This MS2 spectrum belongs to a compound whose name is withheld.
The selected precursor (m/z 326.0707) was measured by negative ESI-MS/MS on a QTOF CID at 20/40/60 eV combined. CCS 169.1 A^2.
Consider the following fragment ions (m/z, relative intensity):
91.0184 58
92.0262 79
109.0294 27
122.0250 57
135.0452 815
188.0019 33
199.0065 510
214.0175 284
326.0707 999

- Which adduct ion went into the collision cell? [M-H]-
- From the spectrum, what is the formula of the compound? C14H17NO6S
- Structural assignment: O=C(O)C(CC1CC1)NS(=O)(=O)c1cccc2c1OCCO2
